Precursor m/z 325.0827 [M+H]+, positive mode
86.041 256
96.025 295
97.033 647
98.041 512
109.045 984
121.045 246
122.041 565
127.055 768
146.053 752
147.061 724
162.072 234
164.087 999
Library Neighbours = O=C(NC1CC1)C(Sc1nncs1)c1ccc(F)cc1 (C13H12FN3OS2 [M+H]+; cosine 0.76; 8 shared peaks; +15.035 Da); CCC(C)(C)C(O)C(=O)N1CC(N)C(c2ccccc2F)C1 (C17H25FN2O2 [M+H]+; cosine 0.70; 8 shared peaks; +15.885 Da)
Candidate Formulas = C18H8N6O (-1.7 ppm), C14H19ClF2O2S (-2.5 ppm), C15H14F2N2O2S (+3.1 ppm), C11H17ClN2O7 (+9.2 ppm); 86 CHNOPSFCl formulas within 10 ppm
Formula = C15H14F2N2O2S
Smiles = O=S(=O)(c1cncc(F)c1)N1CCCC1c1cccc(F)c1
Instrument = Bruker timsTOF Pro 2
Collision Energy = 60 eV
